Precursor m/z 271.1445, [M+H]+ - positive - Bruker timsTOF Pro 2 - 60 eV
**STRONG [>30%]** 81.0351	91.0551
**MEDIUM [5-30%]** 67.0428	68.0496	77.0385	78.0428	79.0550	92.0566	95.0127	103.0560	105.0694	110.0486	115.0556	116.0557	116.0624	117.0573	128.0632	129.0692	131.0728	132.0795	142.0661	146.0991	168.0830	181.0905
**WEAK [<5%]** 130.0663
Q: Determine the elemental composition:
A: C16H18N2O2
Q: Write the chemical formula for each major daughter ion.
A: 129.0692 C10H9+, 103.0560 C8H7+, 95.0127 C5H3O2+, 91.0551 C7H7+, 81.0351 C5H5O+
Q: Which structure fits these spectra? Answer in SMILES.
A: CC1c2ccccc2CCN1C(=O)c1ccc(CN)o1
